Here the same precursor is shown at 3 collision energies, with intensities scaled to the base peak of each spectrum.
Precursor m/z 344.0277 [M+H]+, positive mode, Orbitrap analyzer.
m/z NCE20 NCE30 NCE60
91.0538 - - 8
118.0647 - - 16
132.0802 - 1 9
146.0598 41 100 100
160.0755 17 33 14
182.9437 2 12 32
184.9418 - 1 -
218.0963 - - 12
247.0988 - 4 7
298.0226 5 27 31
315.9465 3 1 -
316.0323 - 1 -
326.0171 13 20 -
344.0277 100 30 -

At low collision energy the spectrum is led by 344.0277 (C17H15BrNO2+); at high energy, 146.0598 (C9H8NO+) takes over.
Neutral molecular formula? C17H14BrNO2. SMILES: CN1C(=O)C(CC(=O)c2ccc(Br)cc2)c2ccccc21.
